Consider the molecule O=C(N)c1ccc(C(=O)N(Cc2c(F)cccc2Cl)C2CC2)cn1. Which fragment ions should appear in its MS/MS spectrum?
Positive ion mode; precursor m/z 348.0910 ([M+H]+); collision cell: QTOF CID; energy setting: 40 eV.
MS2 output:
143.006 (100) | 160.064 (5) |
185.064 (4) | 198.049 (32) |
208.033 (6) | 236.028 (12) |
246.049 (3) | 258.048 (4) |
274.043 (6)
CCS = 179.6
